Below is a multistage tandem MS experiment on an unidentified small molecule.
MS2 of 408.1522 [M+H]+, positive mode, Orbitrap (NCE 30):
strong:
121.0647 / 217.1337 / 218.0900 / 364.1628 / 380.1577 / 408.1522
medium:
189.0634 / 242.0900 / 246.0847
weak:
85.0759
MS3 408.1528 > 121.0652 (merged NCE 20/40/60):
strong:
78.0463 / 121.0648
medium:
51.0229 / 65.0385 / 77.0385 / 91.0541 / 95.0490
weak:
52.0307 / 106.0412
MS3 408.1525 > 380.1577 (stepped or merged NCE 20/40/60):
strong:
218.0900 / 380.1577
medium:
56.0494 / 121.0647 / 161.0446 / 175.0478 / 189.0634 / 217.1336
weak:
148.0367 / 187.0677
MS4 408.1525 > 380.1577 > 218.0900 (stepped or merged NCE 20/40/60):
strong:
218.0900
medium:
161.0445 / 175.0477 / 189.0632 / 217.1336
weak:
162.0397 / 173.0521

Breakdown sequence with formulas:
C20H21F3N3O3+ -(C12H12F3N3O2)-> C8H9O+
C20H21F3N3O3+ -(CO)-> C19H21F3N3O2+ -(C10H10O2)-> C9H11F3N3+
formula	C20H20F3N3O3
smiles	COc1ccc(CCC(=O)N2CCN(c3ccnc(C(F)(F)F)c3)C(=O)C2)cc1
